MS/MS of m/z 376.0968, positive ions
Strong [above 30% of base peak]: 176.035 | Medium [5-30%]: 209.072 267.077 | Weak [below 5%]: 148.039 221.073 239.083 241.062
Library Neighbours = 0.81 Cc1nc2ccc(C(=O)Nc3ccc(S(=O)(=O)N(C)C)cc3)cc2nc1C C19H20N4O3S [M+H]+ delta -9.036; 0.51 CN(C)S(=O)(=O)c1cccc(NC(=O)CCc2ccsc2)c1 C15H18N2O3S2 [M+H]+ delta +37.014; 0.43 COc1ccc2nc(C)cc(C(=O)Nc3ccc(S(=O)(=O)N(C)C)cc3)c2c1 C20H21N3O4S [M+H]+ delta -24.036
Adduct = [M+H]+
Neutral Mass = 375.0889
Formula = C17H17N3O5S
Fragments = 267.077 C15H11N2O3+; 239.083 C14H11N2O2+; 209.072 C13H9N2O+; 176.035 C9H6NO3+; 148.039 C8H6NO2+
Smiles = CN(C)S(=O)(=O)c1cccc(NC(=O)c2ccc3c(c2)OCC(=O)N3)c1
Instrument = Bruker timsTOF Pro 2
Collision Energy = 40 eV
Ccs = 193.2
